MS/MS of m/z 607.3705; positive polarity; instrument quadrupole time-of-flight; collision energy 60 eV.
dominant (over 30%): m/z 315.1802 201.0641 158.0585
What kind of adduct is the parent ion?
[2M+Na]+
Based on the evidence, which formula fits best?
C15H24N4O2
Major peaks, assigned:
315.1802 C15H24N4NaO2+, 201.0641 C9H10N2NaO2+, 158.0585 C8H9NNaO+
Canonical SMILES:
CCN1CCN(C(=O)NCc2c(C)cc(C)[nH]c2=O)CC1
